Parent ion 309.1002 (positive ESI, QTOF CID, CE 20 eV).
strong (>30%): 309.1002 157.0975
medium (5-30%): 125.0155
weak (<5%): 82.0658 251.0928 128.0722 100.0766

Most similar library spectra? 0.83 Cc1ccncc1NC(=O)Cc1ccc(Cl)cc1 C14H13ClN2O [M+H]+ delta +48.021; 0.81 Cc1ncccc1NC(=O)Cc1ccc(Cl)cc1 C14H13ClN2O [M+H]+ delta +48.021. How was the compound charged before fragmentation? [M+H]+. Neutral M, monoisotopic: 308.0928. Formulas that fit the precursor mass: C12H20O7S (-0.2 ppm), C8H16F4N4O2S (-0.3 ppm), C15H17ClN2O3 (+0.5 ppm), C14H14F2N4S (+7.1 ppm), C10H14F6N2O2 (-9.8 ppm); 55 CHNOPSFCl formulas within 10 ppm. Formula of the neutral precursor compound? C15H17ClN2O3. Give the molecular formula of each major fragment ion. 157.0975 C7H13N2O2+; 125.0155 C7H6Cl+; 82.0658 C5H8N+. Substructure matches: amide, lactam, benzene ring, piperidine, morpholine, aryl chloride. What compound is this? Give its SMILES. O=C1COC2CCN(C(=O)Cc3ccccc3Cl)CC2N1.
